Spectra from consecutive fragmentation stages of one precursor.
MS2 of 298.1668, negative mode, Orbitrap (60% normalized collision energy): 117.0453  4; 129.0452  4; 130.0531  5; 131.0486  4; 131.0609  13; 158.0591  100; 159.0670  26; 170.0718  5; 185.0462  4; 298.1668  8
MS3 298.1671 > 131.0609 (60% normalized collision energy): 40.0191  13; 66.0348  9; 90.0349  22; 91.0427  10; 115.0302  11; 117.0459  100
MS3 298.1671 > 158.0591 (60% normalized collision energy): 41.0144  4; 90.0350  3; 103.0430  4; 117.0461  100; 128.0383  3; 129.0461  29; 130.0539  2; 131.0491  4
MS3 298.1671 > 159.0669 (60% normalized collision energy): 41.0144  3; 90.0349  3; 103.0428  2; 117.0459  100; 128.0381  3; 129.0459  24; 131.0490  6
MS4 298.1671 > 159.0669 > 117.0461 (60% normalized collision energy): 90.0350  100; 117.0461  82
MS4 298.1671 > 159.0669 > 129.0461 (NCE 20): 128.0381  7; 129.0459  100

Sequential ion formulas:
C16H20N5O- -(C8H14NO)-> C8H6N4-
C16H20N5O- -(C8H13NO)-> C8H7N4- -(CH2N2)-> C7H5N2-
C16H20N5O- -(C8H13NO)-> C8H7N4- -(H2N2)-> C8H5N2-
What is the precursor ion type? [M-H]-. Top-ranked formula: C16H21N5O. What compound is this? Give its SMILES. O=C(CCC1CCNCC1)Nc1ccc(-c2ncn[nH]2)cc1. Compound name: 3-(piperidin-4-yl)-N-[4-(4H-1,2,4-triazol-3-yl)phenyl]propanamide.
